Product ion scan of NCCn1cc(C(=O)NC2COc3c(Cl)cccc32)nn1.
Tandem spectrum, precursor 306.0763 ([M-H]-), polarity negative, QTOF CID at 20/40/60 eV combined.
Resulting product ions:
118.0293:12 125.0699:3 126.9938:12 151.9903:5 155.0353:5 168.0214:35 191.0151:7 192.0217:10 198.0440:8 207.0091:4 216.0091:5 217.0198:5 219.0077:7 235.0639:63 247.0287:35 278.0713:100
CCS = 177.2
